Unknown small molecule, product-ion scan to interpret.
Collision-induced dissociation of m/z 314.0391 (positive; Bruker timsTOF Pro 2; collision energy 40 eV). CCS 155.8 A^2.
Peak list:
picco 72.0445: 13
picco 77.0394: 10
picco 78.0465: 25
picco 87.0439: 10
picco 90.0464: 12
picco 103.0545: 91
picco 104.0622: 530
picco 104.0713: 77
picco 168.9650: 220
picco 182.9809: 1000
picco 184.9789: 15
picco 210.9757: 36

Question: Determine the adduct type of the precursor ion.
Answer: [M+H]+
Question: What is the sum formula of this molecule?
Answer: C13H16BrNO3
Question: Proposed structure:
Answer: COC(=O)CCNC(=O)CCc1ccccc1Br
